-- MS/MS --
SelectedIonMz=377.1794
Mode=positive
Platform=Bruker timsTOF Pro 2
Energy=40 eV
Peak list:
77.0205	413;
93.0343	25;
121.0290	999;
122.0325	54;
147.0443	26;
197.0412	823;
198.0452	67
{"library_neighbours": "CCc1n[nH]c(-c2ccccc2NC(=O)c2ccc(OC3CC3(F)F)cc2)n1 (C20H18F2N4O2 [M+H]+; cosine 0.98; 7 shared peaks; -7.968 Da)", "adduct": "[M+H]+", "neutral_mass": "376.1711", "formula": "C19H22F2N4O2", "fragments": "197.0412 C10H7F2O2+, 121.0290 C7H5O2+, 77.0205 C3H3F2+", "smiles": "CCc1nc(C2CCN(C(=O)c3ccc(OC4CC4(F)F)cc3)CC2)n[nH]1"}
